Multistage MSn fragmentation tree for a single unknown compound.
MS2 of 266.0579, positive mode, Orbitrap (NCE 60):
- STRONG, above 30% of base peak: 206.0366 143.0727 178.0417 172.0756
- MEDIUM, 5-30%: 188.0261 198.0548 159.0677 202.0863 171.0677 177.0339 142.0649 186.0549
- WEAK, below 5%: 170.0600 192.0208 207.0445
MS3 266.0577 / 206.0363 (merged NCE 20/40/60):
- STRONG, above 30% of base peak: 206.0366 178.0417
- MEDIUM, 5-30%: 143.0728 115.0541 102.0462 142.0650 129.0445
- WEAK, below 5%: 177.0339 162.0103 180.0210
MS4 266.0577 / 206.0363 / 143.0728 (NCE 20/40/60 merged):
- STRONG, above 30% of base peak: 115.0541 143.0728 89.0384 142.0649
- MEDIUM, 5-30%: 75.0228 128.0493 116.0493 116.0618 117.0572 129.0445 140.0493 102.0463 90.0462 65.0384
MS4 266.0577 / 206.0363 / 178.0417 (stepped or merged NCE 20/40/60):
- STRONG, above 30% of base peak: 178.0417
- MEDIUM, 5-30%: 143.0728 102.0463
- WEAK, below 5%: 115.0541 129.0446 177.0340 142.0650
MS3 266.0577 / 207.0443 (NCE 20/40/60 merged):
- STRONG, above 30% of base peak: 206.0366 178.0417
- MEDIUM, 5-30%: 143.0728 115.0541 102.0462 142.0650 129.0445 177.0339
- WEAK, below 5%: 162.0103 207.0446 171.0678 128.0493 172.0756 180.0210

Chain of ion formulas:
C13H13ClNO3+, minus C2H4O2 gives C11H9ClNO+, minus CClO gives C10H9N+
C13H13ClNO3+, minus C2H4O2 gives C11H9ClNO+, minus CO gives C10H9ClN+
C13H13ClNO3+, minus C2H3O2 gives C11H10ClNO+
Precursor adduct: [M+H]+
Best-fit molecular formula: C13H12ClNO3
Output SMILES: COC(=O)C(O)c1c(C)nc2ccccc2c1Cl
